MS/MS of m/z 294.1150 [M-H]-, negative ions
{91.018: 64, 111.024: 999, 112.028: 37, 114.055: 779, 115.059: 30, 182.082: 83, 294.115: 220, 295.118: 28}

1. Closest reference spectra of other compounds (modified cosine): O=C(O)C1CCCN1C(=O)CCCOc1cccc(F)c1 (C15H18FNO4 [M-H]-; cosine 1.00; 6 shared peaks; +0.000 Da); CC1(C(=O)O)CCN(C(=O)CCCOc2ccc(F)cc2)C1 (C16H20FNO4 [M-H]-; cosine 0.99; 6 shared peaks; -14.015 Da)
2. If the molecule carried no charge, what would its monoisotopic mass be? 295.1220
3. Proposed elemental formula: C15H18FNO4
4. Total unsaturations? 7
5. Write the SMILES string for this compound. O=C(O)C1CCCN1C(=O)CCCOc1ccccc1F
6. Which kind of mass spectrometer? Bruker timsTOF Pro 2
7. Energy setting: 20/40/60 eV combined
8. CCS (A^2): 169.5
